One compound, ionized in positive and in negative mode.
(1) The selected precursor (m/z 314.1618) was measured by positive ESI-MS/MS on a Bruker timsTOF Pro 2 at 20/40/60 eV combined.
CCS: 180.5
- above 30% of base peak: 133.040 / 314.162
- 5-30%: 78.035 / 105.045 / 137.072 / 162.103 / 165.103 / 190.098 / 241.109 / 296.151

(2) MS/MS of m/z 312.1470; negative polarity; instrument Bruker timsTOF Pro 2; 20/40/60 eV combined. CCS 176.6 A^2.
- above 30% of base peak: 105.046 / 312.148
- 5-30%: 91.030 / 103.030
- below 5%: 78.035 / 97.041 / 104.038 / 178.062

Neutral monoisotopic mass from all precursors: 313.1545 from 314.1618 as [M+H]+, 313.1543 from 312.1470 as [M-H]-.
1. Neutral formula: C16H19N5O2
2. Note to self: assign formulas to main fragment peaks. from the [M-H]- precursor, 105.046 C6H5N2-, 103.030 C6H3N2-, 91.030 C5H3N2-
3. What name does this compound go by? 4-cyano-N-[(2S,3S)-2-(1-ethyl-1H-imidazol-2-yl)oxolan-3-yl]-1-methyl-1H-pyrrole-2-carboxamide
4. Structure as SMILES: CCn1ccnc1C1OCCC1NC(=O)c1cc(C#N)cn1C
